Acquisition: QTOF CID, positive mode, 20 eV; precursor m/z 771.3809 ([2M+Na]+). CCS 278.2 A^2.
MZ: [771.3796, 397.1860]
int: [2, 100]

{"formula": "C19H26N4O4", "precursor_ion": "C38H52N8NaO8+", "rdbe": "9"}
